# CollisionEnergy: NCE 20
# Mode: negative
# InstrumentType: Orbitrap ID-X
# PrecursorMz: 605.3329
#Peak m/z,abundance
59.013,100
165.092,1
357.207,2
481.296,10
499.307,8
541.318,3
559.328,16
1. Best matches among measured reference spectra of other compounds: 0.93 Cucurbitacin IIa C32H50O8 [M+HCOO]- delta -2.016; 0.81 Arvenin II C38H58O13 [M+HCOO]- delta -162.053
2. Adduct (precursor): [M+HCOO]-
3. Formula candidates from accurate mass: C32H48O8 (-0.4 ppm), C24H46FN8O4P (-3.0 ppm), C26H46F2N6O3S (+4.8 ppm); 106 CHNOPSFCl formulas within 5 ppm
4. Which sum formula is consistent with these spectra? C32H48O8
5. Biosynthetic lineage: Terpenoids; Triterpenoids; Cucurbitane triterpenoids
6. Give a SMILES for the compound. CC1(C)C(=O)C(O)CC2C1=CCC1C2(C)C(=O)CC2(C)C(C(C)(O)C(=O)CCC(C)(C)OC(C)=O)C(O)CC12C
7. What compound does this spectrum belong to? Dihydrocucurbitacin b
8. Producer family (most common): Cucurbitaceae
